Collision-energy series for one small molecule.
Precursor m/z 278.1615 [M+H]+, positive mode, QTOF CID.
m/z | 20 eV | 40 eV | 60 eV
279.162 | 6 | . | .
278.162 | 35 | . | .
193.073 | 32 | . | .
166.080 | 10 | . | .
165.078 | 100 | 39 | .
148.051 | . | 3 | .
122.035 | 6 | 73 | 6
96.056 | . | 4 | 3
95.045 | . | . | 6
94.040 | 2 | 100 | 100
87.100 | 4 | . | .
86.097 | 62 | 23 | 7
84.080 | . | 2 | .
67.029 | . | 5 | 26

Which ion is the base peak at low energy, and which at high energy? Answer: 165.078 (C7H9N4O+) and 94.040 (C4H4N3+), respectively.
- Can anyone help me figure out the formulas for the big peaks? 193.073 C8H9N4O2+; 165.078 C7H9N4O+; 122.035 C5H4N3O+; 94.040 C4H4N3+; 86.097 C5H12N+; 67.029 C3H3N2+
- Composition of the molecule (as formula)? C13H19N5O2
- Suggested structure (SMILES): CC(NC(=O)c1nccnc1N)C(=O)N1CCCCC1
- Putative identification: 3-amino-N-[(2S)-1-oxo-1-(piperidin-1-yl)propan-2-yl]pyrazine-2-carboxamide
